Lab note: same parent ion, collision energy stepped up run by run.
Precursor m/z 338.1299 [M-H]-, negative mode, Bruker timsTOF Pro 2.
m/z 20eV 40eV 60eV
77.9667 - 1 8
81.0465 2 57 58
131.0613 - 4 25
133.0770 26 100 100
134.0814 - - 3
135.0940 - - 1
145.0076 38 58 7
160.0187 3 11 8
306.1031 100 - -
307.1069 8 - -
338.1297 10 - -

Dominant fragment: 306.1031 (C13H16N5O2S-) at low energy, 133.0770 (C8H9N2-) at high energy.
{"formula": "C14H21N5O3S", "name": "2-[(2S,4R)-4-methoxy-1-[(1-methyl-1H-pyrazol-5-yl)sulfonyl]pyrrolidin-2-yl]-4,5-dimethyl-1H-imidazole", "smiles": "COC1CC(c2nc(C)c(C)[nH]2)N(S(=O)(=O)c2ccnn2C)C1"}
